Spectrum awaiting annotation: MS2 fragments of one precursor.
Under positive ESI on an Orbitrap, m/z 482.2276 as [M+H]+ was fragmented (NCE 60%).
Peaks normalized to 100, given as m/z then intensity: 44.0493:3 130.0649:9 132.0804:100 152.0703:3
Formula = C26H31N3O6
Class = Organic acids and derivatives > Carboxylic acids and derivatives > Amino acids, peptides, and analogues
Smiles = CC(NC(=O)C1Cc2ccccc2CN1C(=O)OC(C)(C)C)C(=O)Nc1ccc2c(c1)OCCO2
